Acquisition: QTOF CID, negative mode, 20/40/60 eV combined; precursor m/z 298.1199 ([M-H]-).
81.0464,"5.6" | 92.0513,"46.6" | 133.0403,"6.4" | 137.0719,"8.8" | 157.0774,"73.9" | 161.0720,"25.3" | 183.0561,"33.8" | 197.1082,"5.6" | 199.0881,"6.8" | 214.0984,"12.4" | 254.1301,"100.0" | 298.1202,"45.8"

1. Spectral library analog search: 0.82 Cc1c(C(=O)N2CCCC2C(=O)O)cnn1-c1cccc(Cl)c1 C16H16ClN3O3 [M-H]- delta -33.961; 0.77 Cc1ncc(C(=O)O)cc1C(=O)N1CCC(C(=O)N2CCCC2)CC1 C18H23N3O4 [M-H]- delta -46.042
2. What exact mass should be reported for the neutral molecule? 299.1270
3. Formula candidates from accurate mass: C16H17N3O3 (+0.6 ppm), C9H23ClN5O2P (-2.0 ppm), C10H23Cl2N5O (-2.6 ppm), C12H21F3NO2P (+3.3 ppm), C9H22FN5OS2 (+7.3 ppm); 32 CHNOPSFCl formulas within 10 ppm
4. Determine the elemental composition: C16H17N3O3
5. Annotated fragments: 254.1301 C15H16N3O-; 183.0561 C11H7N2O-; 157.0774 C10H9N2-
6. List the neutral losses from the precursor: CO2 (carbon dioxide) to 254.1301
7. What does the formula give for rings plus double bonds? 10
8. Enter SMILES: n1(-c2ccccc2)ncc(C(=O)N(CC(=O)O)C2CC2)c1C
